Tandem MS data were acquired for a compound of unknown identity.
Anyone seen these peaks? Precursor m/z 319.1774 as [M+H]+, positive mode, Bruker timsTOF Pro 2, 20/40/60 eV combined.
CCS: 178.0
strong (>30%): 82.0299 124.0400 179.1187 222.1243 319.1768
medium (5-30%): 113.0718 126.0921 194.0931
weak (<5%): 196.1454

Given [M+H]+, one obtains M = 319.1774 - 1.0073 = 318.1701 Da.
10 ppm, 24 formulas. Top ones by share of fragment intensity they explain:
C9H22N10OS +0.8 ppm, 100%
C14H27N2O4P -2.3 ppm, 100%
C16H22N4O3 +2.9 ppm, 100%
C11H23ClN8O +5.6 ppm, 100%
C10H23N8O2P +6.2 ppm, 100%
Equal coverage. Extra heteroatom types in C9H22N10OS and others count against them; C16H22N4O3 stands (+2.9 ppm, RDBE 8).
Fragment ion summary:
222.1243 C11H16N3O2+, loss of C5H7NO
196.1454 C10H18N3O+, loss of C6H5NO2
194.0931 C9H12N3O2+, loss of C7H11NO
179.1187 C10H15N2O+, loss of C6H8N2O2
126.0921 C7H12NO+, loss of C9H11N3O2
124.0400 C6H6NO2+, loss of C10H17N3O
113.0718 C5H9N2O+, loss of C11H14N2O2
82.0299 C4H4NO+, loss of C12H19N3O2
Taken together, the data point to CCc1nnc(CC2CCC(NC(=O)c3c(C)noc3C)C2)o1 (C16H22N4O3).
